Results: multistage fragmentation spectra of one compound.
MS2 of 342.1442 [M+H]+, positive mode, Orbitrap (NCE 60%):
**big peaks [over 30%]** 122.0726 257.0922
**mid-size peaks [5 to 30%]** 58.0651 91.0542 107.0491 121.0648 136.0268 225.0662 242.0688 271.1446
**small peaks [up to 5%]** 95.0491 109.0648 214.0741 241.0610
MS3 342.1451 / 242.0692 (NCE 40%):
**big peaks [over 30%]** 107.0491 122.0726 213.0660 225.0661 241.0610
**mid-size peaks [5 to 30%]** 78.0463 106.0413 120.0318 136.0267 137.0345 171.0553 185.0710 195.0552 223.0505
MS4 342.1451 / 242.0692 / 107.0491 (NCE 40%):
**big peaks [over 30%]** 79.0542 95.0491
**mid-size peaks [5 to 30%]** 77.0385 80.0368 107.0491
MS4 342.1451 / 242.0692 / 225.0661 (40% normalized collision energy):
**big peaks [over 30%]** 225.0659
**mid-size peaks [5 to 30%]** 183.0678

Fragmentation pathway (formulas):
C18H20N3O4+, minus C5H10NO gives C13H10N2O3+, minus C6H3N2O2 gives C7H7O+
C18H20N3O4+, minus C5H10NO gives C13H10N2O3+, minus HO gives C13H9N2O2+
- Formula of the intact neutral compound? C18H19N3O4
- Give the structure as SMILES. CCC1NC(=O)N(c2ccc(Oc3ccc(C)c(OC)c3)nc2)C1=O
- Library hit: AUT1
